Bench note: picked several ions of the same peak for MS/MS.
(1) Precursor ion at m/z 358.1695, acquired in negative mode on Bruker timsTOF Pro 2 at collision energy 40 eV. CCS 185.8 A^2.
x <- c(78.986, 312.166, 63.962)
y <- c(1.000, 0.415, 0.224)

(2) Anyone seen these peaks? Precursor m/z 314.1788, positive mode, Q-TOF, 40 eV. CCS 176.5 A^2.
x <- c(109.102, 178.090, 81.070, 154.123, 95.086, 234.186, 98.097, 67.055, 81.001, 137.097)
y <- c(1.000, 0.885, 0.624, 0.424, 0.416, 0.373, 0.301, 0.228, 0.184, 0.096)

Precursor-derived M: 313.1713 from 358.1695 as [M+HCOO]-, 313.1715 from 314.1788 as [M+H]+.
Formula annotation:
C16H27NO3S
MS2 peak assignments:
from the [M+H]+ precursor, 178.090 C7H16NO2S+, 154.123 C9H16NO+, 109.102 C8H13+, 95.086 C7H11+, 81.070 C6H9+
In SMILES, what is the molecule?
CS(=O)(=O)C1CCCC(NC(=O)CC2CC3CCC2C3)C1
Best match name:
2-{bicyclo[2.2.1]heptan-2-yl}-N-(3-methanesulfonylcyclohexyl)acetamide
